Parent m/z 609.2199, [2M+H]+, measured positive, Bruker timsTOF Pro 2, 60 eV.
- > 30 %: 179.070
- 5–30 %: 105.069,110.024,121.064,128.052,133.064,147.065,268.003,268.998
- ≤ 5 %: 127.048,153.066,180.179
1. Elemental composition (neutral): C15H16N2O5
2. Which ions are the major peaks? 179.070 C10H11O3+, 133.064 C9H9O+, 121.064 C8H9O+, 110.024 C5H4NO2+, 105.069 C8H9+
3. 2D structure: Cc1ocnc1C(=O)NC(C)c1ccc(OCC(=O)O)cc1
